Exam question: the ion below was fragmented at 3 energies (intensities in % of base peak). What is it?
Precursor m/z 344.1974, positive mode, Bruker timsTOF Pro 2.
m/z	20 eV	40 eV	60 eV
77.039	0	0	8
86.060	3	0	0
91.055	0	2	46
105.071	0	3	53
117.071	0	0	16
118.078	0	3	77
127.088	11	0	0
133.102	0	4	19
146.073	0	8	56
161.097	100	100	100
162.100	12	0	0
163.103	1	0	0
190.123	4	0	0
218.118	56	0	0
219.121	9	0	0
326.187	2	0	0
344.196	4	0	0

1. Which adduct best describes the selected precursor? [M+H]+
2. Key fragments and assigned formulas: 218.118 C13H16NO2+; 161.097 C11H13O+; 133.102 C10H13+; 127.088 C6H11N2O+; 118.078 C9H10+; 117.071 C9H9+
3. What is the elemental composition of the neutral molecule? C19H25N3O3
4. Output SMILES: Cc1noc(C)c1N(C)C(=O)CNC(=O)c1ccc(C(C)(C)C)cc1
5. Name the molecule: 2-[(4-tert-butylphenyl)formamido]-N-(3,5-dimethyl-1,2-oxazol-4-yl)-N-methylacetamide
